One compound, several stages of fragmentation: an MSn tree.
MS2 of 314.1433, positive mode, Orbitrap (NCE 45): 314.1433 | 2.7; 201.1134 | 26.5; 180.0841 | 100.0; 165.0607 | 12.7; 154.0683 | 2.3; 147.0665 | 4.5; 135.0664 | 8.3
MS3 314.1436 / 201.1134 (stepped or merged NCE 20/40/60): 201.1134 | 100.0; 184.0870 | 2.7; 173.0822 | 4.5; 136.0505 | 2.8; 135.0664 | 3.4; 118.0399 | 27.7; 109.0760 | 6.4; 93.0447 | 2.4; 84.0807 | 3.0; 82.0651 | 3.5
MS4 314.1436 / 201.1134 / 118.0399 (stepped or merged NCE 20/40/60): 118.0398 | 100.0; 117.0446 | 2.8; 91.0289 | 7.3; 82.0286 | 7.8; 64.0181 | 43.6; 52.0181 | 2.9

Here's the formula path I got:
C16H20N5S+, minus C5H7NS gives C11H13N4+, minus C5H9N gives C6H4N3+
Which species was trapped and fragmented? [M+H]+
Provide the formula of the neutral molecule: C16H19N5S
Please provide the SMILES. CCc1csc(C2CCCN(c3ncnc4[nH]ccc34)C2)n1
